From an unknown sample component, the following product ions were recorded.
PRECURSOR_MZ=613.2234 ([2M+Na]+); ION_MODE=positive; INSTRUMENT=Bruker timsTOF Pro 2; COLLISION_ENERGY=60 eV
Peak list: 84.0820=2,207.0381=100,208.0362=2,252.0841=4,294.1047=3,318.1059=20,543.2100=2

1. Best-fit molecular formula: C13H17N3O5
2. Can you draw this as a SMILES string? Cn1c(=O)ccn(CC(=O)N2CCCCC2C(=O)O)c1=O
